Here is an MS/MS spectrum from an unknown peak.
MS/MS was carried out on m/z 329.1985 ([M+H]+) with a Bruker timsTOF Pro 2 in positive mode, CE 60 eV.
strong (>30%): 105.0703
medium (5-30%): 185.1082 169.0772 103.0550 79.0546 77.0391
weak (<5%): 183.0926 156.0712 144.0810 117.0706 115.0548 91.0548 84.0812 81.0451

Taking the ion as [M+H]+, the neutral mass is 329.1985 - 1.0073 = 328.1912 Da.
formula_candidates=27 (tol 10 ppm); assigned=C18H24N4O2; error=+4.0 ppm; rdbe=9
Explained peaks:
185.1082 C12H13N2+, loss of C6H12N2O2
169.0772 C11H9N2+, loss of C7H16N2O2
105.0703 C8H9+, loss of C10H16N4O2
103.0550 C8H7+, loss of C10H18N4O2
81.0451 C4H5N2+, loss of C14H20N2O2
79.0546 C6H7+, loss of C12H18N4O2
77.0391 C6H5+, loss of C12H20N4O2; phenyl
Portions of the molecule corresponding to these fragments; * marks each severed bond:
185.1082 *Cc1nccn1CCc1ccccc1
169.0772 *c1nccn1CCc1ccccc1
105.0703 *CCc1ccccc1
103.0550 *CCc1ccccc1
Verdict: O=C(NCc1nccn1CCc1ccccc1)N1CCCC(O)C1 (formula C18H24N4O2).
